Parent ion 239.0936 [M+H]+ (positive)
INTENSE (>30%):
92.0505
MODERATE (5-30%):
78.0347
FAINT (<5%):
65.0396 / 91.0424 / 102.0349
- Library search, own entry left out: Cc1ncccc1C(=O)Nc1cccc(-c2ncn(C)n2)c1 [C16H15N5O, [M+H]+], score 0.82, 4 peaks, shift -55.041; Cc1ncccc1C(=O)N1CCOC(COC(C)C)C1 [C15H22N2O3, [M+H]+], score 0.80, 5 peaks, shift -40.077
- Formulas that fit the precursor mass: C13H10N4O (+3.6 ppm), C13H18S2 (+5.6 ppm), C7H12F2N4O3 (-6.0 ppm), C8H16FN2O3P (-8.1 ppm), C9H16ClFN2O2 (-8.9 ppm); 14 CHNOPSFCl formulas within 10 ppm
- Elemental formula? C13H10N4O
- Formula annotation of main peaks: 92.0505 C6H6N+; 91.0424 C6H5N+; 78.0347 C5H4N+
- Groups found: pyridine
- Translate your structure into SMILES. Cc1ncccc1-c1nc(-c2ccccn2)no1
- Compound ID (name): 2-methyl-3-[3-(pyridin-2-yl)-1,2,4-oxadiazol-5-yl]pyridine
- MS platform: Bruker timsTOF Pro 2
- Which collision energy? 60 eV
- Collision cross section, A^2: 156.4
